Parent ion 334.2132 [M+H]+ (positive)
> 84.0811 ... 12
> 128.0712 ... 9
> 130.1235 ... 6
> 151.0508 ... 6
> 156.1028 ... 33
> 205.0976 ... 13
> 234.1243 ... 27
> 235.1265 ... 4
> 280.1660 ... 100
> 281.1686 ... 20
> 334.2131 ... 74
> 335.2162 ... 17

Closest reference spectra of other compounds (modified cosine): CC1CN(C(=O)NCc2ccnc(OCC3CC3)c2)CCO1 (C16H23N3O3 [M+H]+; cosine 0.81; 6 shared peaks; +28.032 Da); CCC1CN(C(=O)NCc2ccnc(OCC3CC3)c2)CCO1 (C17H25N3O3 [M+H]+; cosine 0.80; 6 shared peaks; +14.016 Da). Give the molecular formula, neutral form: C18H27N3O3. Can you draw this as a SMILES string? CCOC1CCN(C(=O)NCc2ccnc(OCC3CC3)c2)CC1. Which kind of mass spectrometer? Bruker timsTOF Pro 2. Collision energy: 20 eV. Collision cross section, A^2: 187.7.
